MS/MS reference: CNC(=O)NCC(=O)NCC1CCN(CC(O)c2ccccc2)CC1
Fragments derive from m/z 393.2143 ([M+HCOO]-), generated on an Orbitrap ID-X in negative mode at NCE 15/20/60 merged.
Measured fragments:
strong (>30%): 44.9977 347.2088
medium (5-30%): 290.1878 393.2143
weak (<5%): 325.1879
